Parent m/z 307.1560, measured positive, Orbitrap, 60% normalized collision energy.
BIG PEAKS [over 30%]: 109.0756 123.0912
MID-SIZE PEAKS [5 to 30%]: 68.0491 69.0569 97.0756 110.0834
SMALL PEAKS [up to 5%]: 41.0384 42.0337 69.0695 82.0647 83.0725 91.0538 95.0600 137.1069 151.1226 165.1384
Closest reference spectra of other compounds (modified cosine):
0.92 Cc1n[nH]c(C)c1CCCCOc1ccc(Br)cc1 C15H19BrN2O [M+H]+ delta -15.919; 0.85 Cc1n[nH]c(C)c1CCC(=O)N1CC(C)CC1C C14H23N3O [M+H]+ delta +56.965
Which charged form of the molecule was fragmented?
[M+H]+
Empirical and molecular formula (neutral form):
C17H23ClN2O
What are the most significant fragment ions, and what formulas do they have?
123.0912 C7H11N2+, 110.0834 C6H10N2+, 109.0756 C6H9N2+
2D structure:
Cc1ccc(OCCCCCc2c(C)n[nH]c2C)c(Cl)c1
